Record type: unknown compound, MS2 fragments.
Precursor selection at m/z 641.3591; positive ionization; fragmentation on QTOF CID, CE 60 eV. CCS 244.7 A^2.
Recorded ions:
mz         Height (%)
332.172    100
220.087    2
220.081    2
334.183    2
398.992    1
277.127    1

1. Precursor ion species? [2M+Na]+
2. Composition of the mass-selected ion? C38H46N6NaO2+
3. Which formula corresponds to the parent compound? C19H23N3O
4. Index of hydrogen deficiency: 10
5. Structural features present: amide, pyridine, pyrrolidine
6. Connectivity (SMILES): C=C(C)CC(C)C(=O)N1CCC(c2ccc3cccnc3n2)C1
